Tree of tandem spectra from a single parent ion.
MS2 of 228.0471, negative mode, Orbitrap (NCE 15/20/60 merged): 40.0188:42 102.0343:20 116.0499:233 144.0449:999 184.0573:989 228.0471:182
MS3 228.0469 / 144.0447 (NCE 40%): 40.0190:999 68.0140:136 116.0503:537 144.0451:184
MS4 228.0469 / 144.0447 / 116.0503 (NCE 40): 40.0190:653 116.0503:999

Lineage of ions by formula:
C10H8F2NO3-, minus CH2F2O2 gives C9H6NO-, minus CO gives C8H6N-
{"adduct": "[M-H]-", "formula": "C10H9F2NO3", "smiles": "CC(=O)Nc1ccccc1C(F)(F)C(=O)O"}
